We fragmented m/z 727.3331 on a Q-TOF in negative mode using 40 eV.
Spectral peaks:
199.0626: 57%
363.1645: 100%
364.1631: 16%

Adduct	[2M-H]-
Formula	C21H21FN4O
Smiles	Cc1nc(-c2cccc(NC(=O)C3(c4cccc(F)c4)CCCC3)c2)n[nH]1
